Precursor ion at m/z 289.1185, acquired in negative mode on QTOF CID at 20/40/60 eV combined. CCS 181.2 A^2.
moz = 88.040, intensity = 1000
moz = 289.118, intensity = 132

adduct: [M-H]-
neutral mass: 290.1267
formula: C15H18N2O4
fragments: 88.040 C3H6NO2-
smiles: CC(NC(=O)Cc1ccc(N2CCCC2=O)cc1)C(=O)O
name: (2S)-2-{2-[4-(2-oxopyrrolidin-1-yl)phenyl]acetamido}propanoic acid
